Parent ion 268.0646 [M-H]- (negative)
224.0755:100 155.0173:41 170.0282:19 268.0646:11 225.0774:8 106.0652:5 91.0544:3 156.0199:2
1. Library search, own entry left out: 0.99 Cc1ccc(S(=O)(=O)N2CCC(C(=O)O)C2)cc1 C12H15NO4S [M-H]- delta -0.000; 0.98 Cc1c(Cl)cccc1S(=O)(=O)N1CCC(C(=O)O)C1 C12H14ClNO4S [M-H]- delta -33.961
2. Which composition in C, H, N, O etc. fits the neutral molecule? C12H15NO4S
3. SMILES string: Cc1cccc(S(=O)(=O)N2CCC(C(=O)O)C2)c1
4. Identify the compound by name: 1-(3-methylbenzenesulfonyl)pyrrolidine-3-carboxylic acid
5. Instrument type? Bruker timsTOF Pro 2
6. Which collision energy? 20/40/60 eV combined
7. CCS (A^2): 218.8
